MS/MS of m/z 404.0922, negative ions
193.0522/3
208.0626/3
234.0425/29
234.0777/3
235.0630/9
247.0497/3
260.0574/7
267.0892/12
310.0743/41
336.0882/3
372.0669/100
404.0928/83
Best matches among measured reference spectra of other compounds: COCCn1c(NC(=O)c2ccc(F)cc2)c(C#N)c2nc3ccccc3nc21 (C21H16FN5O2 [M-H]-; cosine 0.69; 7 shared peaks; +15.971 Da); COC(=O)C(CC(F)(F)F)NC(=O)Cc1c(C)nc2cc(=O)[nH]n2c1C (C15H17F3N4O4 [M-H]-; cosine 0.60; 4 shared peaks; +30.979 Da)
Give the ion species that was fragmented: [M-H]-
Formulas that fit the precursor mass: C21H16ClN5O2 (+0.6 ppm), C19H15N7O2S (-3.3 ppm), C16H16ClF4N5O (+3.8 ppm); 177 CHNOPSFCl formulas within 10 ppm
Chemical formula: C21H16ClN5O2
Proposed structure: COCCn1c(NC(=O)c2ccccc2Cl)c(C#N)c2nc3ccccc3nc21
Which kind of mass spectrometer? Bruker timsTOF Pro 2
Energy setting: 40 eV
CCS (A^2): 197.2
